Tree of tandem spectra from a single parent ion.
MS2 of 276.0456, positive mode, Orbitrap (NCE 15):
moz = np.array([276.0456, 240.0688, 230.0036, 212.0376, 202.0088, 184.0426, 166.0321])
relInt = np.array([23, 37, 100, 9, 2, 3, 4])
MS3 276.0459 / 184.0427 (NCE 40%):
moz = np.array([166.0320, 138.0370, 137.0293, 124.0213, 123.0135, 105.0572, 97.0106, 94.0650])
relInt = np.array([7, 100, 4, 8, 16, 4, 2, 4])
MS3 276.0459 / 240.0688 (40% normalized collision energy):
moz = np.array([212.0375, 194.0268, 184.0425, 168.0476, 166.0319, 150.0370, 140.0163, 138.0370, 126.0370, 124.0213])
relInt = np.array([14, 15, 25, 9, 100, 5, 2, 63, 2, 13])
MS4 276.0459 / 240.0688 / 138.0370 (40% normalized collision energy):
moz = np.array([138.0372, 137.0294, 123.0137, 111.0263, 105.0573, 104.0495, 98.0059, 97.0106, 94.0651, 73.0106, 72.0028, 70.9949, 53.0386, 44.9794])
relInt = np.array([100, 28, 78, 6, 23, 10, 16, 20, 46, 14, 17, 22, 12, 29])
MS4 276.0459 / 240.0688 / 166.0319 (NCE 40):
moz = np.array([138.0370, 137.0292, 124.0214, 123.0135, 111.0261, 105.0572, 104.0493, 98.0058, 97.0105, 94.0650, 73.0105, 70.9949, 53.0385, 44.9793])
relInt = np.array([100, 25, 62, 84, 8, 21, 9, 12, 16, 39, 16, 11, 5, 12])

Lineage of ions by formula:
C11H15ClNO3S+, minus C3H5ClO gives C8H10NO2S+
C11H15ClNO3S+, minus ClH gives C11H14NO3S+, minus C4H6O3 gives C7H8NS+
C11H15ClNO3S+, minus ClH gives C11H14NO3S+, minus C3H6O2 gives C8H8NOS+
{"adduct": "[M+H]+", "formula": "C11H14ClNO3S", "smiles": "c1(C(C(=O)OCC)=C(O)C(C)Cl)nc(C)cs1"}
